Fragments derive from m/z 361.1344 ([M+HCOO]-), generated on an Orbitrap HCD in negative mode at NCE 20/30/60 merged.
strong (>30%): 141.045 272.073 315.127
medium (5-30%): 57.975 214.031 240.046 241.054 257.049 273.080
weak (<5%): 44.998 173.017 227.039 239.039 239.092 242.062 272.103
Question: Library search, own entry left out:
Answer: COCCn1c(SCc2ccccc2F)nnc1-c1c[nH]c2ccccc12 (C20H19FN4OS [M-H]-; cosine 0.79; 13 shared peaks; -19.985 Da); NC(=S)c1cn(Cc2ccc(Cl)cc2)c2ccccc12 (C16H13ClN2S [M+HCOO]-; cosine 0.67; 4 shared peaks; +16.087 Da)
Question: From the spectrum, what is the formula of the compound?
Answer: C16H20N4OS
Question: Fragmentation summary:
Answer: 315.127 C16H19N4OS-, 273.080 C13H13N4OS-, 257.049 C12H9N4OS-, 241.054 C12H9N4S-, 227.039 C11H7N4S-
Question: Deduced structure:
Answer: n1nc(-c2c[nH]c3ccccc23)n(CCOC)c1SC(C)C
